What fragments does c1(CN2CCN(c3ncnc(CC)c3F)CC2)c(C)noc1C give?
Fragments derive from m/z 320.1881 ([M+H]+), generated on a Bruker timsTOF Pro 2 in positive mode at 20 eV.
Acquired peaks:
#1 (320.189 100)
#2 (211.136 62)
#3 (209.120 7)
#4 (168.093 2)
#5 (110.060 71)
#6 (68.050 3)
